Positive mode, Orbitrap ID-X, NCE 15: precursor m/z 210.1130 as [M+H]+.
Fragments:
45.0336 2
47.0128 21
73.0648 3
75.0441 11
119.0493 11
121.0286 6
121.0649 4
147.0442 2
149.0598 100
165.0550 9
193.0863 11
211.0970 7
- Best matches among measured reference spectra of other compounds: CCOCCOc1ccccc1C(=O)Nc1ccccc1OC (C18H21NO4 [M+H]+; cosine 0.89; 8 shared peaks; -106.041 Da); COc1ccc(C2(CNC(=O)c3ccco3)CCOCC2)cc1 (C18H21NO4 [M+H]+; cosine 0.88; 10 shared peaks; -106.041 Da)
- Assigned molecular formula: C11H15NO3
- Interpreted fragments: 193.0863 C11H13O3+, 165.0550 C9H9O3+, 149.0598 C9H9O2+, 119.0493 C8H7O+, 75.0441 C3H7O2+
- Functional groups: amide, benzene ring
- Give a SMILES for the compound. CCOCCOc1ccccc1C(N)=O
- What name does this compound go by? Etosalamide
